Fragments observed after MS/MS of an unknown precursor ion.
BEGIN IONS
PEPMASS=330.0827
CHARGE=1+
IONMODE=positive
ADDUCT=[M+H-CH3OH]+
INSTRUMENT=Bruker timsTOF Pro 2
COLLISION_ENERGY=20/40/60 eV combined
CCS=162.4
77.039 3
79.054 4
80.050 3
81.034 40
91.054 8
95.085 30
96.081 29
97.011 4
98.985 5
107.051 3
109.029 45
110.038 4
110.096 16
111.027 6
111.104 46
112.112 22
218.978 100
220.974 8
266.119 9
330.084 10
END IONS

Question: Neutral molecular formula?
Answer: C15H23NO5S2
Question: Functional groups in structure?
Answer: methoxy; sulfonamide; benzene ring
Question: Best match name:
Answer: 2-methanesulfonyl-N-(3-methoxy-2,2,4-trimethylcyclobutyl)benzene-1-sulfonamide
Question: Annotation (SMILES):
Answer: COC1C(C)C(NS(=O)(=O)c2ccccc2S(C)(=O)=O)C1(C)C
